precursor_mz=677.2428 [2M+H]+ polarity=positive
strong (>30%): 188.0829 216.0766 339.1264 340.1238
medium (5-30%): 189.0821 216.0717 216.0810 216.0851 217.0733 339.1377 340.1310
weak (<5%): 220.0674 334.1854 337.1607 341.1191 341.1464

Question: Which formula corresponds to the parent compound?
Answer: C18H15FN4O2
Question: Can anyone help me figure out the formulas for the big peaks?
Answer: 216.0766 C11H10N3O2+
Question: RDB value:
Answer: 13
Question: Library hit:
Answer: N-(1H-1,3-benzodiazol-2-yl)-1-(2-fluorophenyl)-5-oxopyrrolidine-3-carboxamide
Question: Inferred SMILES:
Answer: O=C(Nc1nc2ccccc2[nH]1)C1CC(=O)N(c2ccccc2F)C1
Question: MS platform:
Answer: Bruker timsTOF Pro 2
Question: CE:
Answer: stepped 20/40/60 eV
Question: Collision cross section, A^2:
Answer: 252.0
